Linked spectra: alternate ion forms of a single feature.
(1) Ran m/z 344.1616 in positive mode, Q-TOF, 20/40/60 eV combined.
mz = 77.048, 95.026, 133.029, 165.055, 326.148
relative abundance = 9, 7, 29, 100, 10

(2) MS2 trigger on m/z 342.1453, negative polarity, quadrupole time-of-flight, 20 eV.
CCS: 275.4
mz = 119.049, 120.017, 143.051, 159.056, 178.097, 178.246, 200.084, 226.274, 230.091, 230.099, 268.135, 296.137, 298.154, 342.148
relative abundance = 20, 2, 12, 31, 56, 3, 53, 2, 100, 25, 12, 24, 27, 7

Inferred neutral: 343.1543 from 344.1616 as [M+H]+; 343.1526 from 342.1453 as [M-H]-
Q: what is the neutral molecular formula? C18H21N3O4. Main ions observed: from the [M-H]- precursor, 298.154 C17H20N3O2-; 296.137 C17H18N3O2-; 230.091 C12H12N3O2-; 178.097 C9H12N3O-; 159.056 C9H7N2O-. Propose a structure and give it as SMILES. COc1ccc(CNC(=O)c2ccn(C3CCCC3)n2)cc1C(=O)O.
